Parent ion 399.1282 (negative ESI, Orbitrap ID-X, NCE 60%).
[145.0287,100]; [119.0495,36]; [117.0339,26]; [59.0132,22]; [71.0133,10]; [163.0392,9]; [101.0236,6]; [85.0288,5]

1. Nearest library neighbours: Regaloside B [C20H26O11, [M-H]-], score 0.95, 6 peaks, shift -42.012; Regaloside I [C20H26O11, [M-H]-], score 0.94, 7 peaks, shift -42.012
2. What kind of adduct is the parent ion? [M-H]-
3. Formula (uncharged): C18H24O10
4. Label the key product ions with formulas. 163.0392 C9H7O3-, 145.0287 C9H5O2-, 119.0495 C8H7O-, 117.0339 C8H5O-, 101.0236 C4H5O3-, 85.0288 C4H5O2-, 71.0133 C3H3O2-, 59.0132 C2H3O2-
5. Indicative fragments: 163.0392 = coumarate, 59.0132 = acetate or sugar cross-ring ion
6. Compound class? Lipids and lipid-like molecules / Glycerolipids
7. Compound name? Regaloside H
8. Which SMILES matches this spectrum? O=C(C=Cc1ccc(O)cc1)OC(CO)COC1OC(CO)C(O)C(O)C1O
